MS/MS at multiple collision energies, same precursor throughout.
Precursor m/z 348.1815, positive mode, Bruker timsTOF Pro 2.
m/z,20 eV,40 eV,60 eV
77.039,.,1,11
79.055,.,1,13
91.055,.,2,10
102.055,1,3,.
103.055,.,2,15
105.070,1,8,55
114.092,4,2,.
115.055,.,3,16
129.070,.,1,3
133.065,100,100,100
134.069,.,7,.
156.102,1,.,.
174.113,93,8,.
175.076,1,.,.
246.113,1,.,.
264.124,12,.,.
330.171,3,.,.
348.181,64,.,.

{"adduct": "[M+H]+", "fragments": "264.124 C14H18NO4+; 174.113 C8H16NO3+; 133.065 C9H9O+; 115.055 C9H7+; 105.070 C8H9+; 103.055 C8H7+; 91.055 C7H7+; 79.055 C6H7+", "formula": "C19H25NO5", "smiles": "O=C(O)CCN(C(=O)CC1OCCc2ccccc21)C1CCOCC1"}
